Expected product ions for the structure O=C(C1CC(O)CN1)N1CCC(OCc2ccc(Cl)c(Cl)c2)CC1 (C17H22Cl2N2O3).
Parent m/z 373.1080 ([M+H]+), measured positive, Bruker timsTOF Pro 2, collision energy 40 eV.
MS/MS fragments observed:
strong (>30%): 86.0604 [C4H8NO+] 158.9773 [C7H5Cl2+] 260.0616 [C12H16Cl2NO+]
medium (5-30%): 68.0500 [C4H6N+] 84.0811 [C5H10N+]
weak (<5%): 100.0767 [C5H10NO+]
CCS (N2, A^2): 177.1
